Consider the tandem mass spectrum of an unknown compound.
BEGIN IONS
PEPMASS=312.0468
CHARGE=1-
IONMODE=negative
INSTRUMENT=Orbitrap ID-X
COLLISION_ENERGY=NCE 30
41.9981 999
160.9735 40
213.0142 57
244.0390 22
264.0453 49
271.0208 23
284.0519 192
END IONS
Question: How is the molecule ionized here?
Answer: [M-H]-
Question: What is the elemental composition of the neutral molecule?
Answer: C12H9F6NO2
Question: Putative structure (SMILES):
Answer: CC1NC(=O)OC1c1cc(C(F)(F)F)cc(C(F)(F)F)c1
